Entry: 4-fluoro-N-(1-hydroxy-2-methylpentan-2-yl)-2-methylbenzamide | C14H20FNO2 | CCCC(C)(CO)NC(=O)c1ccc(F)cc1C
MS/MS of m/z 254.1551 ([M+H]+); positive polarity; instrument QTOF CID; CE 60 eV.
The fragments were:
strong (>30%): 83.0295 109.0455 [C7H6F+]
medium (5-30%): 95.0299 [C6H4F+] 137.0410 [C8H6FO+]
weak (<5%): 89.0394 91.0553 111.0609 [C7H8F+]
